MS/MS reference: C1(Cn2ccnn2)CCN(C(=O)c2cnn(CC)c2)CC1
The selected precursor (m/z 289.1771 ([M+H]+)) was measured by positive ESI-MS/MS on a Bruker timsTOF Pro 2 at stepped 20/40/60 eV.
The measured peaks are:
95.025 64 C4H3N2O+
123.056 100 C6H7N2O+
220.145 2 C12H18N3O+
289.178 4 C14H21N6O+
CCS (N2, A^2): 167.0
